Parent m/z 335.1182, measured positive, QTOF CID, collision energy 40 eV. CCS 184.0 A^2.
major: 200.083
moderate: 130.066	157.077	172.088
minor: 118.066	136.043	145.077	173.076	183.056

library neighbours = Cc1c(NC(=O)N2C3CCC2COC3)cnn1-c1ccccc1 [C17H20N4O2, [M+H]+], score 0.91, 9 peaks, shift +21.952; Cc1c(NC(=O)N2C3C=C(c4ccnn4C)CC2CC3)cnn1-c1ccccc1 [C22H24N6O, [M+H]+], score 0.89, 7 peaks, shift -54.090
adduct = [M+H]+
formula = C15H18N4O3S
smiles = Cc1c(NC(=O)N2CCS(=O)(=O)CC2)cnn1-c1ccccc1
